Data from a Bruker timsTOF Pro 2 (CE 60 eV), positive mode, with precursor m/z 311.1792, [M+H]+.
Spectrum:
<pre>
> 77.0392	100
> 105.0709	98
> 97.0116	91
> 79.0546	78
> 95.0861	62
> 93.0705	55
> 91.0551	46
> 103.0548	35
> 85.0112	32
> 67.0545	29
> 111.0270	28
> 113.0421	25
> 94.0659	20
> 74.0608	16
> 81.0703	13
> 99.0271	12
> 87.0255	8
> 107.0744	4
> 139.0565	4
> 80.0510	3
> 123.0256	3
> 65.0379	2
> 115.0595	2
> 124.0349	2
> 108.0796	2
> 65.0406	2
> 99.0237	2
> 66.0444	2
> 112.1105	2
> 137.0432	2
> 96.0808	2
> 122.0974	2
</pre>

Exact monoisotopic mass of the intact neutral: 310.1715. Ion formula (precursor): C16H27N2O2S+. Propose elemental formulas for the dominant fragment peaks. 105.0709 C8H9+, 97.0116 C5H5S+, 95.0861 C7H11+, 79.0546 C6H7+, 77.0392 C6H5+. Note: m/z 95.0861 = C7H11+. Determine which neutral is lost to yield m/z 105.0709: C8H18N2O2S. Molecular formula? C16H26N2O2S. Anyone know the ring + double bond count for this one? 5. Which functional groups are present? urea; thioether. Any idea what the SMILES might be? O=C(NCC1CC=CCC1)NC1CCOC2(CCSC2)C1.
